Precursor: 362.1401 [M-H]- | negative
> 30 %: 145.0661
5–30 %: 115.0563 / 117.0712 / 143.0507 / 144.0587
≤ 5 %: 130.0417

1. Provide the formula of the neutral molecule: C22H21NO4
2. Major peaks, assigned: 145.0661 C10H9O-; 144.0587 C10H8O-; 143.0507 C10H7O-; 117.0712 C9H9-; 115.0563 C9H7-
3. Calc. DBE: 13
4. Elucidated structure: c1(C2CN(C(=O)c3cc4cc(C)c(C)cc4o3)CC2C(=O)O)ccccc1
5. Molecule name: (3S,4R)-1-(5,6-dimethyl-1-benzofuran-2-carbonyl)-4-phenylpyrrolidine-3-carboxylic acid
6. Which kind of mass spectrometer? Bruker timsTOF Pro 2
7. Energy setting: 60 eV
8. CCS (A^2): 202.3
